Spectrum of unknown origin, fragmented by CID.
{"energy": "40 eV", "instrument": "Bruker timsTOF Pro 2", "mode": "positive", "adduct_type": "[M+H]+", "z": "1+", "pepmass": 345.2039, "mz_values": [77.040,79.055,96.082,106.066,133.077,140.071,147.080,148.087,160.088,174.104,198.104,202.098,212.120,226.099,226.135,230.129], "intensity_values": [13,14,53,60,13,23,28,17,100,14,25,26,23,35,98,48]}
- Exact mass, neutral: 344.1961
- Deduce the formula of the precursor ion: C17H25N6O2+
- Assign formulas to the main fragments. 140.071 C7H10NO2+, 133.077 C8H9N2+, 106.066 C7H8N+, 96.082 C6H10N+, 79.055 C6H7+, 77.040 C6H5+
- m/z 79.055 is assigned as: C6H7+
- From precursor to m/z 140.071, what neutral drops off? C10H15N5
- Substructure-indicative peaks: 77.040 = phenyl
- Suggest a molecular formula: C17H24N6O2
- Index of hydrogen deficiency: 9
- Groups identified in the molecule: amide; alcohol; aniline nitrogen; benzene ring; piperidine
- Deduced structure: Cc1ccc(-n2nnnc2N2CCCC(O)(CC(=O)N(C)C)C2)cc1
